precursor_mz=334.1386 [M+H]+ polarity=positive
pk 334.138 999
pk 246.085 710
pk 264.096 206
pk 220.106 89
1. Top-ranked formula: C14H18F3N3O3
2. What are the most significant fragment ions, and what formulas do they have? 264.096 C10H13F3N3O2+; 246.085 C10H11F3N3O+; 220.106 C9H13F3N3+
3. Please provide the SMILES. O=C(OC1CCOC1)N1CCC(c2ncc(C(F)(F)F)[nH]2)CC1
4. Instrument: Bruker timsTOF Pro 2
5. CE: 20 eV
